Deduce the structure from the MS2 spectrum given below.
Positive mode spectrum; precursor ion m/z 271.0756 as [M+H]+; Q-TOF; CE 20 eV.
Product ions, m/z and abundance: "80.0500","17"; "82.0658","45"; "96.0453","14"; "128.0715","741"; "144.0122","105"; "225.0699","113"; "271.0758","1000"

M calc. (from [M+H]+): 271.0756 - 1.0073 = 270.0683 Da
With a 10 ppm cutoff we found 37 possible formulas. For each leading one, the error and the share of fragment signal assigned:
C10H12FN4O2P +0.5 ppm, 100%
C11H14N2O4S +3.3 ppm, 100%
C7H13F2N4O3P -3.7 ppm, 100%
C6H15ClN6O2S +6.5 ppm, 100%
C8H12F2N2O6 +7.3 ppm, 90%
Parsimony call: C11H14N2O4S (+3.3 ppm, RDBE 6) beats C10H12FN4O2P, which covers the fragments equally but needs more heteroatom kinds.
Key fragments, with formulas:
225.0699 C10H13N2O2S+, loss of formic acid (or H2O + CO) (CH2O2)
144.0122 C5H6NO2S+, loss of C6H9NO2
128.0715 C6H10NO2+, loss of C5H5NO2S
82.0658 C5H8N+, loss of C6H7NO4S
The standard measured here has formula C11H14N2O4S and structure O=S(=O)(c1cccnc1)N1C(C)CCC1C(=O)O.
